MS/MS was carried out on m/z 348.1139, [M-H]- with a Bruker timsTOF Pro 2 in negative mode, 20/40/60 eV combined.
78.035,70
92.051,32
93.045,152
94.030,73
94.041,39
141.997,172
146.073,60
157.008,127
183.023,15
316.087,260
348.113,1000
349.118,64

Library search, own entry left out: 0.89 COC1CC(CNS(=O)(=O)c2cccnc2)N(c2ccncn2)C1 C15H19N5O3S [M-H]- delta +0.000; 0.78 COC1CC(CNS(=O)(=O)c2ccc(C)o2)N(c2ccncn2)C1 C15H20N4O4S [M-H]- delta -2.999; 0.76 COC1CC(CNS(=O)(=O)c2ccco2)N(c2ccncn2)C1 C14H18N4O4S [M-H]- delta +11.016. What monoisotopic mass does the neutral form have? 349.1209. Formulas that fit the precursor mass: C13H13F2N9O (+0.2 ppm), C15H19N5O3S (+0.9 ppm), C10H14F3N9O2 (-3.1 ppm), C16H12FN9 (+3.5 ppm); 77 CHNOPSFCl formulas within 10 ppm. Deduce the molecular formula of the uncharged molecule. C15H19N5O3S. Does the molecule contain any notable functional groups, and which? methoxy; sulfonamide; pyridine; pyrrolidine; pyrimidine. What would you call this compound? N-{[(2R,4R)-4-methoxy-1-(pyrimidin-4-yl)pyrrolidin-2-yl]methyl}pyridine-4-sulfonamide. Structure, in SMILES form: COC1CC(CNS(=O)(=O)c2ccncc2)N(c2ccncn2)C1.
